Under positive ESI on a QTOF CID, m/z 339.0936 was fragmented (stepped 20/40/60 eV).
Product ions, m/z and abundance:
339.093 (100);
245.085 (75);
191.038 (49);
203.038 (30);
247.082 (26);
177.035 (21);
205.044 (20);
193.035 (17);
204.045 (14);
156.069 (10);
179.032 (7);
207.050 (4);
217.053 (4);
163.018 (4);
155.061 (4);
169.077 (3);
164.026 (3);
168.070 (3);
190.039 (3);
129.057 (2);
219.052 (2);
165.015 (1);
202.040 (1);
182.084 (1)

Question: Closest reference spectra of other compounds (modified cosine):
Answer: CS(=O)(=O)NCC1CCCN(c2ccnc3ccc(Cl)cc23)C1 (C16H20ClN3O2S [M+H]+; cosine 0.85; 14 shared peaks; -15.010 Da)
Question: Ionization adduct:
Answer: [M+H]+
Question: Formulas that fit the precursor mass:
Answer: C9H19FO12 (+0.8 ppm), C16H19ClN2O2S (+2.2 ppm), C10H15FN4O8 (-3.2 ppm), C10H14N10S2 (+5.6 ppm); 103 CHNOPSFCl formulas within 10 ppm
Question: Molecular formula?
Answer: C16H19ClN2O2S
Question: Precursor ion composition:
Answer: C16H20ClN2O2S+
Question: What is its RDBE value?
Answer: 8
Question: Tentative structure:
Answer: C1CC(S(=O)(=O)CC)CCN1c1ccnc2ccc(Cl)cc12
Question: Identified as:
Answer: 6-chloro-4-[4-(ethanesulfonyl)piperidin-1-yl]quinoline
